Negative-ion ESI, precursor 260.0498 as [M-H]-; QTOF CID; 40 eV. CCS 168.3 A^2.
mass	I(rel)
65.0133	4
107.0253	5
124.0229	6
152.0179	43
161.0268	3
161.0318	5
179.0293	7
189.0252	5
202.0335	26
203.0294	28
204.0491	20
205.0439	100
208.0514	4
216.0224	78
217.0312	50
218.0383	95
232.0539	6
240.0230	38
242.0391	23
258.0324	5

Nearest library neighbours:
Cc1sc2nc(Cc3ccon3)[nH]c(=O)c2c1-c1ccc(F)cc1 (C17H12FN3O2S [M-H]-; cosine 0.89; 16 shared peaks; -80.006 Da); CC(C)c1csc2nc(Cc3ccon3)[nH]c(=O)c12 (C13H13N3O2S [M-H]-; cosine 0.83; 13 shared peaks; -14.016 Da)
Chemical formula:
C12H11N3O2S
Molecular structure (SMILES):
Cc1sc2nc(Cc3ccon3)[nH]c(=O)c2c1C
What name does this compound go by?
5,6-dimethyl-2-[(1,2-oxazol-3-yl)methyl]-3H,4H-thieno[2,3-d]pyrimidin-4-one
